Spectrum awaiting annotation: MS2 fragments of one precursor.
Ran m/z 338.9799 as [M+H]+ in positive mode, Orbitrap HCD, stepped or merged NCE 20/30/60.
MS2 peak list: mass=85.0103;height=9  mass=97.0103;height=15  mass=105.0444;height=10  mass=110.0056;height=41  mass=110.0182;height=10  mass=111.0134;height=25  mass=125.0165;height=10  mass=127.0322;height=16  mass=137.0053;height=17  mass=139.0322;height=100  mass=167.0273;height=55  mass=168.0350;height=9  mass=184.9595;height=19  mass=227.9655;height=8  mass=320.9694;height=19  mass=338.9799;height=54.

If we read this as [M+H]+, the neutral should be 338.9799 - 1.0073 = 337.9726 Da.
Elemental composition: C13H11BrN2O2S, +0.5 ppm, RDBE 9.
MS2 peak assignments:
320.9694 C13H10BrN2OS+, loss of water (H2O)
184.9595 C7H6BrO+, loss of C6H6N2OS
168.0350 C7H8N2OS+, loss of C6H4BrO
167.0273 C7H7N2OS+, loss of C6H5BrO
139.0322 C6H7N2S+, loss of C7H5BrO2
127.0322 C5H7N2S+, loss of C8H5BrO2
125.0165 C5H5N2S+, loss of C8H7BrO2
111.0134 C5H5NS+, loss of C8H7BrNO2
110.0056 C5H4NS+, loss of C8H8BrNO2
Structural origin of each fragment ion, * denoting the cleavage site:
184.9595 *COc1cccc(Br)c1
168.0350 *CC(=O)NN=Cc1cccs1
167.0273 *CC(=O)NN=Cc1cccs1
127.0322 *NN=Cc1cccs1
Candidate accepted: O=C(COc1cccc(Br)c1)NN=Cc1cccs1, C13H11BrN2O2S.
